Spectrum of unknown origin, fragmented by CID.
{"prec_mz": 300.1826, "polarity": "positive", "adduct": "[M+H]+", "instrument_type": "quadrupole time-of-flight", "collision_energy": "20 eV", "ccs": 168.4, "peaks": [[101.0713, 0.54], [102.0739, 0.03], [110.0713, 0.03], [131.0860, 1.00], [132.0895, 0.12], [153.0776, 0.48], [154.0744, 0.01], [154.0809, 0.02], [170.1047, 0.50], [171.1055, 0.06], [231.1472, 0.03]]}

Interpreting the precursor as [M+H]+ gives M = 300.1826 - 1.0073, i.e. 299.1753 Da.
For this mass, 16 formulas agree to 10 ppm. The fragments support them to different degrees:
C13H22FN5O2 -1.4 ppm, 98%
C16H21N5O +2.4 ppm, 98%
C14H26N3O2P -3.1 ppm, 97%
Result: C16H21N5O (+2.4 ppm, RDBE 9). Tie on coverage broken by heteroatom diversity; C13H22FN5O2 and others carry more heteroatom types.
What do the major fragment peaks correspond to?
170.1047 C6H12N5O+, loss of C10H10
153.0776 C6H9N4O+, loss of C10H13N
131.0860 C10H11+, loss of C6H11N5O
101.0713 C4H9N2O+, loss of C12H13N3
Explained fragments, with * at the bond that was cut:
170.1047 *NC(=O)NCCCn1cncn1
153.0776 *C(=O)NCCCn1cncn1
131.0860 *C1CCCc2ccccc21
101.0713 *CCCNC(=O)N*
Best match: O=C(NCCCn1cncn1)NC1CCCc2ccccc21 [C16H21N5O]
